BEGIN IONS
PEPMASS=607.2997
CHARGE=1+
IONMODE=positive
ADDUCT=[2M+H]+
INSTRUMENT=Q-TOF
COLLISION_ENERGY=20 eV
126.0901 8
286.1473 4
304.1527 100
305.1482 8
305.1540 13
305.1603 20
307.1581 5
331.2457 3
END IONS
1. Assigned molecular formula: C17H21NO4
2. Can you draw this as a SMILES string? CC(CN(C(=O)c1ccc2c(c1)CCOC2)C1CC1)C(=O)O
3. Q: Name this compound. 3-[N-cyclopropyl-1-(3,4-dihydro-1H-2-benzopyran-6-yl)formamido]-2-methylpropanoic acid
